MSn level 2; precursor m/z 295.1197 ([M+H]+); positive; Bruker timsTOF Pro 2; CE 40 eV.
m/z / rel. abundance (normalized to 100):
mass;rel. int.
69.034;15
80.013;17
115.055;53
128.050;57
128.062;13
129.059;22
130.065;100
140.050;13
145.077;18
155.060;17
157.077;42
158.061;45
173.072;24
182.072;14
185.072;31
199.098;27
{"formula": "C16H14N4O2", "smiles": "O=c1ccc(-c2ccccc2)nn1Cc1noc(C2CC2)n1"}
